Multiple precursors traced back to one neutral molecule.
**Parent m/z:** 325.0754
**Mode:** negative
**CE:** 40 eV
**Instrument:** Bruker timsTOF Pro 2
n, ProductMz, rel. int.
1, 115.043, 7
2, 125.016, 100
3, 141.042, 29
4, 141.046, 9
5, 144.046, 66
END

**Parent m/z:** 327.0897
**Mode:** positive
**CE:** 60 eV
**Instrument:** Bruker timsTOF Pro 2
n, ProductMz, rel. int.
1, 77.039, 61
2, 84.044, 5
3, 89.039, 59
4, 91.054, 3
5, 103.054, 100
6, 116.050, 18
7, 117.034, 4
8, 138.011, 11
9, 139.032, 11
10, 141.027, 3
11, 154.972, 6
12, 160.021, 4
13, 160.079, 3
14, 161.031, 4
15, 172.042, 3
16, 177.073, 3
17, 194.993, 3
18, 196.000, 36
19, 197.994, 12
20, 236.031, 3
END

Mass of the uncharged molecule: 326.0827 from 325.0754 as [M-H]-, 326.0824 from 327.0897 as [M+H]+.
Anyone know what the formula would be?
C18H15ClN2O2
Which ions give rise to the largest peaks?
from the [M-H]- precursor, 144.046 C9H6NO-, 141.046 C9H5N2-, 125.016 C7H6Cl-, 115.043 C8H5N-
Translate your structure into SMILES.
O=C(NCCc1ccc(Cl)cc1)c1ccc(-c2cnco2)cc1
Known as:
N-[2-(4-chlorophenyl)ethyl]-4-(1,3-oxazol-5-yl)benzamide
